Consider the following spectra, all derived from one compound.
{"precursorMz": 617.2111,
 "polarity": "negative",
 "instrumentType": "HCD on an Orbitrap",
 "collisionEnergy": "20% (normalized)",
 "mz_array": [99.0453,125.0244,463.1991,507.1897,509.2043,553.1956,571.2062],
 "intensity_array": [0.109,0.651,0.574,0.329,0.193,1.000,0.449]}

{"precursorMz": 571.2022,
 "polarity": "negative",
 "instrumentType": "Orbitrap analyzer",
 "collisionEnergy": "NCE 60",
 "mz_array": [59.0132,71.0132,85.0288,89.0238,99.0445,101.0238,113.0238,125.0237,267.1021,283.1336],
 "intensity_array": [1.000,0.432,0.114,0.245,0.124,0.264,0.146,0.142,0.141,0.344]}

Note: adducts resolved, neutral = 572.2129 from 617.2111 as [M+HCOO]-; 572.2095 from 571.2022 as [M-H]-.
Formula: C26H36O14
Fragments: from the [M-H]- precursor, 283.1336 C18H19O3-, 101.0238 C4H5O3-, 89.0238 C3H5O3-, 71.0132 C3H3O2-, 59.0132 C2H3O2-
Class: Lipids and lipid-like molecules / Prenol lipids
Smiles: C=C1C(O)C2(O)OCC34C(CC5C(C)=CC(OC6OC(CO)C(O)C(O)C6O)C(O)C5(C)C23)OC(=O)C(O)C14O
Name: Eurycomanol 2-O-
